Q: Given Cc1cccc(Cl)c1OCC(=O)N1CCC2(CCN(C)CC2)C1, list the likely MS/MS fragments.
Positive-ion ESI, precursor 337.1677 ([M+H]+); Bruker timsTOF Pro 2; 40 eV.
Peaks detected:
high (> 30 %)	153.139 [C9H17N2+]
mid (5–30 %)	96.081 [C6H10N+] / 109.089 [C7H11N+] / 110.097 [C7H12N+] / 112.113 [C7H14N+] / 125.084 [C7H11NO+] / 181.134 [C10H17N2O+] / 337.168 [C18H26ClN2O2+]
low (≤ 5 %)	82.066 [C5H8N+] / 83.074 [C5H9N+] / 95.073 [C6H9N+] / 108.081 [C7H10N+] / 124.113 [C8H14N+] / 138.129 [C9H16N+]
